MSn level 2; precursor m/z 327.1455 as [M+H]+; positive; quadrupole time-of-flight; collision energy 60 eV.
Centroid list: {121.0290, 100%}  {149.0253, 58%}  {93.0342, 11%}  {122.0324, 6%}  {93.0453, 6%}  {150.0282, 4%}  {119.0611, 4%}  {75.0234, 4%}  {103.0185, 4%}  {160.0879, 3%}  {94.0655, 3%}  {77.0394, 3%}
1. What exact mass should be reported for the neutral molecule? 326.1379
2. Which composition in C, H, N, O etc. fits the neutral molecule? C17H18N4O3
3. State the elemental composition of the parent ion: C17H19N4O3+
4. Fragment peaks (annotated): 149.0253 C8H5O3+; 121.0290 C7H5O2+; 93.0342 C6H5O+
5. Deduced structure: O=C(O)c1cccc(C(=O)NCc2nnc(C3CC3)n2C2CC2)c1
